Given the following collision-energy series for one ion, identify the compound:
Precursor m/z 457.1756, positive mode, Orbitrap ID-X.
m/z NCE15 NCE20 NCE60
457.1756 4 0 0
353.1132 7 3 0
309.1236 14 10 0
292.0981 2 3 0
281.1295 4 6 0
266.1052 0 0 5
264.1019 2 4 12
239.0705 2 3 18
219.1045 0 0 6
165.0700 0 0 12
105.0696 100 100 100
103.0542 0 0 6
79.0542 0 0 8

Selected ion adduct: [M+H]+. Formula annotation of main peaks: 309.1236 C18H17N2O3+, 264.1019 C17H14NO2+, 165.0700 C13H9+, 105.0696 C8H9+. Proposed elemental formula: C27H24N2O5. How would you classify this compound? Benzene and substituted derivatives / Biphenyls and derivatives. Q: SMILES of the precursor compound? Cc1noc(-c2ccc(-c3ccc(CC(=O)O)cc3)cc2)c1NC(=O)OC(C)c1ccccc1.
